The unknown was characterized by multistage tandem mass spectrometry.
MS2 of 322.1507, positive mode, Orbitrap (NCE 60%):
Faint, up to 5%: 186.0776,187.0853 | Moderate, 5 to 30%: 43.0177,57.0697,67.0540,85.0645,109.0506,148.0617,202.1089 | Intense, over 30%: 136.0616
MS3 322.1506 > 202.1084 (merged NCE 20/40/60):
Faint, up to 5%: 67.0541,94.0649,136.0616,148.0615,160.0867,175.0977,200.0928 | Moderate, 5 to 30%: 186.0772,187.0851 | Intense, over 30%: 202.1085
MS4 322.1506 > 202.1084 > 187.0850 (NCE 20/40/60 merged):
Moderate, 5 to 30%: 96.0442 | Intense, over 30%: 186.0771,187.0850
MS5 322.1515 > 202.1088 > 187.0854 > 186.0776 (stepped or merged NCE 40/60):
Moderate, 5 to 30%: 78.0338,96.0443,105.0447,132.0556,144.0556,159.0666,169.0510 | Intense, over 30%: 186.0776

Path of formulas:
C14H20N5O4+ -(C4H8O4)-> C10H12N5+ -(CH3)-> C9H9N5+ -(H)-> C9H8N5+
1. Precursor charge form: [M+H]+
2. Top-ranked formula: C14H19N5O4
3. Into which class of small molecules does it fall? Organoheterocyclic compounds > Imidazopyrimidines > Purines and purine derivatives
4. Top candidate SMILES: CC(=O)OCC(CCn1cnc2cnc(N)nc21)COC(C)=O
5. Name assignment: famciclovir
